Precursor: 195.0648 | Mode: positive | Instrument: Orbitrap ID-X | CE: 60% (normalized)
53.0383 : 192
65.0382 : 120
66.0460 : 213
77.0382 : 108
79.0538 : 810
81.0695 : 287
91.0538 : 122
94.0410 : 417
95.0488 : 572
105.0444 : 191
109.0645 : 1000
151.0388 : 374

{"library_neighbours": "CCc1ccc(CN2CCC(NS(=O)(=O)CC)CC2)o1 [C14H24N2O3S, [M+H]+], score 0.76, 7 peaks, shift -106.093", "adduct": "[M+H]+", "formula": "C10H10O4", "rdbe": "6", "class": "Isocoumarans", "smiles": "COc1cc2c(c(OC)c1)C(=O)OC2", "name": "5,7-Dimethoxyphthalide", "reported_from": "Helichrysum italicum"}
